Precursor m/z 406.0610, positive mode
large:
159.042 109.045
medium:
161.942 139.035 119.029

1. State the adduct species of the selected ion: [M+H]+
2. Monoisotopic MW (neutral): 405.0526
3. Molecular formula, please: C16H15ClF3N3O2S
4. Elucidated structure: O=C(NC1CCN(Cc2ccc(C(F)(F)F)cc2)C1)c1snc(O)c1Cl
5. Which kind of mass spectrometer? Bruker timsTOF Pro 2
6. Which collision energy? 60 eV
7. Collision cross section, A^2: 190.9
